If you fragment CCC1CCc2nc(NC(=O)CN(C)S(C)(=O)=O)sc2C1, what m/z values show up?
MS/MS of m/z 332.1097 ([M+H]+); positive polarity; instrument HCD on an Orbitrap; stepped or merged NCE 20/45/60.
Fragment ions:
332.1096:100[C13H22N3O3S2+] 122.0268:50[C3H8NO2S+] 183.0950:44[C9H15N2S+] 44.0493:41[C2H6N+] 195.0950:39[C10H15N2S+] 209.0744:9[C10H13N2OS+] 139.0322:5[C6H7N2S+] 254.1323:3[C12H20N3OS+] 253.1247:3[C12H19N3OS+] 252.1166:3[C12H18N3OS+] 168.0840:3[C9H14NS+] 127.0322:2[C5H7N2S+]
